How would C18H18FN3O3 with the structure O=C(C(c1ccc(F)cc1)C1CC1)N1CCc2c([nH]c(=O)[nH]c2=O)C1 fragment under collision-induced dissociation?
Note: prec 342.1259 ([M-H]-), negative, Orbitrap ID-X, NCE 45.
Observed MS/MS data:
41.998   100 "CNO-"; 138.043   4 "C6H6N2O2-"; 164.046   20 "C7H6N3O2-"; 165.054   15 "C7H7N3O2-"; 166.061   12 "C7H8N3O2-"; 342.125   8 "C18H17FN3O3-"
